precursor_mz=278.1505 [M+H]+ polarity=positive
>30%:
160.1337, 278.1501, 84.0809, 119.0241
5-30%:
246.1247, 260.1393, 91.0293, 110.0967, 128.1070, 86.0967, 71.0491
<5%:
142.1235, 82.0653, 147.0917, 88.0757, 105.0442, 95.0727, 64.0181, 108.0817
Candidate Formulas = C11H20FN3O4 (-2.0 ppm), C14H19N3O3 (+2.1 ppm), C9H20ClN7O (+5.2 ppm), C14H19F4N (-7.7 ppm); 11 CHNOPSFCl formulas within 10 ppm
Formula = C14H19N3O3
Fragments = 260.1393 C14H18N3O2+, 246.1247 C13H16N3O2+, 160.1337 C8H18NO2+, 119.0241 C6H3N2O+, 84.0809 C5H10N+
Smiles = O=C(c1cc(C#N)c[nH]1)N1CC(COC)OC(C)(C)C1
Instrument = Bruker timsTOF Pro 2
Collision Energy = 20/40/60 eV combined
Ccs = 167.5
